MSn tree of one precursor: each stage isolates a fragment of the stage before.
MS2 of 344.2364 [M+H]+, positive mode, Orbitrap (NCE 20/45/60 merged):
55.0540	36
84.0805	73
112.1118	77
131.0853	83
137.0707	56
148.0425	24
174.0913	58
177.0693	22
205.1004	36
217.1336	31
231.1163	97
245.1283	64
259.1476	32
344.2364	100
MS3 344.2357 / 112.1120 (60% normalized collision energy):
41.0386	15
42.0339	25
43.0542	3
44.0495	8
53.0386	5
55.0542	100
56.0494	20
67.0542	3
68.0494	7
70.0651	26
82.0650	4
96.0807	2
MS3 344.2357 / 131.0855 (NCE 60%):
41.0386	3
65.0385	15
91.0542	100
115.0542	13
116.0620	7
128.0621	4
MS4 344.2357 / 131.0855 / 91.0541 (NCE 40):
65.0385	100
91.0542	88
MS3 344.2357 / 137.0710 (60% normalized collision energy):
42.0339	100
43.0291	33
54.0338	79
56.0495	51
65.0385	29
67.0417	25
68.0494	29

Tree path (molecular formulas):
C17H34N3O2S+, minus C10H20N2O2S gives C7H14N+
{"formula": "C17H33N3O2S", "smiles": "CC1CC(C)CN(S(=O)(=O)N2CCC(N3CCCCC3)CC2)C1"}
